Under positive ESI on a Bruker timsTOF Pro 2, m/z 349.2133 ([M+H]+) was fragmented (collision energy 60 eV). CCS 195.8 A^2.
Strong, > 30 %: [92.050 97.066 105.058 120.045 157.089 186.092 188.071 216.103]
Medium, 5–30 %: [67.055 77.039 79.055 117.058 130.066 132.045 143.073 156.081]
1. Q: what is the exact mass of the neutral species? 348.2049
2. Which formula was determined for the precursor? C19H29N2O4+
3. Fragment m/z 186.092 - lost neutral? C7H17NO3
4. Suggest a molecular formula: C19H28N2O4
5. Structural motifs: amide; alcohol; methoxy; aniline nitrogen; benzene ring; piperidine
6. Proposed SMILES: c1(NCC2(OC)CCOCC2)ccc(C(=O)N2CCC(O)CC2)cc1
